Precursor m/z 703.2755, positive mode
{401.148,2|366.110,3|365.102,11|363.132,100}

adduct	[2M+Na]+
formula	C19H20N2O4
instrument	Bruker timsTOF Pro 2
collision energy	20 eV
ccs	257.7
